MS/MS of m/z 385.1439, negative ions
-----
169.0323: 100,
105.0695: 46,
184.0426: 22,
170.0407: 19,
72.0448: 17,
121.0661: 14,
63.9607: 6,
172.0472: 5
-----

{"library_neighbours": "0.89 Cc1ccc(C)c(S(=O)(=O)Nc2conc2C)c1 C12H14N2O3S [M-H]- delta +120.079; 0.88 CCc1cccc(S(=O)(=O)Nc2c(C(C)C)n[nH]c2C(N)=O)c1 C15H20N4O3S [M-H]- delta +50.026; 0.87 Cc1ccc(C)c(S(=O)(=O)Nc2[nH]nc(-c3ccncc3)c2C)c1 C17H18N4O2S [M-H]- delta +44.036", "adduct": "[M+HCOO]-", "neutral_mass": "340.1457", "candidate_formulas": "C16H24N2O4S (+0.1 ppm), C10H25N6O3PS (+3.1 ppm), C9H18F6N6O (+3.1 ppm); 59 CHNOPSFCl formulas within 10 ppm", "formula": "C16H24N2O4S", "fragments": "184.0426 C8H10NO2S-; 170.0407 C8H10O2S-; 169.0323 C8H9O2S-; 105.0695 C8H9-; 72.0448 C3H6NO-", "rdbe": "6", "smiles": "CCc1ccccc1S(=O)(=O)N1CCCC(O)(CC(=O)NC)C1", "name": "2-[1-(2-ethylbenzenesulfonyl)-3-hydroxypiperidin-3-yl]-N-methylacetamide", "instrument": "Bruker timsTOF Pro 2", "collision_energy": "60 eV", "ccs": "195.1"}
